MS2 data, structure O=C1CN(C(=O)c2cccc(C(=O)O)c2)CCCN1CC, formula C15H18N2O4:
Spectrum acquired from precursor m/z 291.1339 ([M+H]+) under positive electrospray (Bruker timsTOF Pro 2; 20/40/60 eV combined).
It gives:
LARGE (30-100%) | 121.0289,133.0291,149.0236,273.1240
MEDIUM (5-30%) | 65.0390,84.0804,105.0356,190.0862,245.1288,291.1333
